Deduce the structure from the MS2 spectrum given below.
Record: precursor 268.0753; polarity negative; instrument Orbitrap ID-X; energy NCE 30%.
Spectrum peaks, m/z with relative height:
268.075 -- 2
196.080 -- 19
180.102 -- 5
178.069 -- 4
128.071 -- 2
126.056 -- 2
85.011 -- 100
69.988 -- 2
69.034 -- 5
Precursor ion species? [M-H]-. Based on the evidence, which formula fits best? C11H15N3O3S. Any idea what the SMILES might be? CCc1nnsc1C(=O)N1CCCC(C(=O)O)C1.
